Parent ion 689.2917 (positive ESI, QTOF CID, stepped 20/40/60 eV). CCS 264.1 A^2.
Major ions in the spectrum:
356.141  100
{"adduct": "[2M+Na]+", "formula": "C17H23N3O2S"}
